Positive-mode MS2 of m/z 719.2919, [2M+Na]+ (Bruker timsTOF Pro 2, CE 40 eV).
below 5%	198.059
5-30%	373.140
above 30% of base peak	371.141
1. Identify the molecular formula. C18H24N2O3S
2. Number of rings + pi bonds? 8
3. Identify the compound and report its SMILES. COc1cccc(CN(C)C(=O)C2CSCN2C(=O)C2CCC2)c1
